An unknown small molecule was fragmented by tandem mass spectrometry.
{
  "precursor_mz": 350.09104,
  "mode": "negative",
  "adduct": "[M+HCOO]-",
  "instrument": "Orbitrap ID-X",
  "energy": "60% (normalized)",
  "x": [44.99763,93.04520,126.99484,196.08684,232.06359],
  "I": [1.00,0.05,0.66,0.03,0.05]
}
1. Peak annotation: 232.06359 C12H11ClN3-, 93.04520 C5H5N2-
2. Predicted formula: C15H16ClN3O2
3. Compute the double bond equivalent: 9
4. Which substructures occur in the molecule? amide, benzene ring, pyrimidine, aryl chloride
5. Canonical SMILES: Cc1cc(CNC(=O)C(C)Oc2cccc(Cl)c2)ncn1
